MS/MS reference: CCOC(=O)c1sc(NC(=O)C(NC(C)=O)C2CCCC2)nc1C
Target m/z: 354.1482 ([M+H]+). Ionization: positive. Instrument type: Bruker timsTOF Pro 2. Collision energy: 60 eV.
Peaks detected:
big peaks	98.097 [C6H12N+] / 115.033 [C4H7N2S+] / 159.023 [C5H7N2O2S+]
mid-size peaks	73.011 / 81.070 [C6H9+] / 88.022
small peaks	79.055 [C6H7+] / 141.012 [C5H5N2OS+]
CCS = 188.3
